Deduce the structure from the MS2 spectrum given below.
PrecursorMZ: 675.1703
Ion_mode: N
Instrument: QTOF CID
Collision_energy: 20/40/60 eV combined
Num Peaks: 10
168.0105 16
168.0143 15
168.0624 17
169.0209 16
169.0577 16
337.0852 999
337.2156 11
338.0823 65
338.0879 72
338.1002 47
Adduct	[2M-H]-
Formula	C16H16F2N2O2S
Smiles	NS(=O)(=O)c1ccccc1CN1CCCc2cc(F)c(F)cc21
